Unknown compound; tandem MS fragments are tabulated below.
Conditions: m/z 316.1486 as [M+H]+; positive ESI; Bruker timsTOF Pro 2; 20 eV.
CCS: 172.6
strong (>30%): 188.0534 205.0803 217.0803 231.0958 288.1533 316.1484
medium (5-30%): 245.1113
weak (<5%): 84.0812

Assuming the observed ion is [M+H]+, M is 316.1486 - 1.0073 = 315.1413 Da.
Accurate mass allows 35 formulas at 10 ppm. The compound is C17H21N3OS (+2.5 ppm, 9 rings plus double bonds).
Identify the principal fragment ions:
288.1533 C16H22N3S+, loss of carbon monoxide (CO)
231.0958 C13H15N2S+, loss of C4H7NO
217.0803 C12H13N2S+, loss of C5H9NO
205.0803 C11H13N2S+, loss of C6H9NO
188.0534 C11H10NS+, loss of C6H12N2O
Fragments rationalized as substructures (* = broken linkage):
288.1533 *NCCCN(Cc1csc(-c2ccc(C)cc2)n1)C(*)C
217.0803 *CN(*)Cc1csc(-c2ccc(C)cc2)n1
205.0803 *N(*)Cc1csc(-c2ccc(C)cc2)n1
188.0534 *Cc1csc(-c2ccc(C)cc2)n1
Candidate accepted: Cc1ccc(-c2nc(CN3CCCNC(=O)C3C)cs2)cc1, C17H21N3OS.
